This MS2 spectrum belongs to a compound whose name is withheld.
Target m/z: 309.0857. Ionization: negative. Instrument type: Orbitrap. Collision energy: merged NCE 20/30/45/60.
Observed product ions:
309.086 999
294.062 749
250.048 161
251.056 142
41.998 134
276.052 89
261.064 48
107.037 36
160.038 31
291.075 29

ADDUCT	[M-H]-
FORMULA	C15H13F3N2O2
SMILES	C(N)(=O)c1cc(OC)ccc1Nc1cccc(C(F)(F)F)c1
NAME	5-methoxy-2-[3-(trifluoromethyl)anilino]benzamide
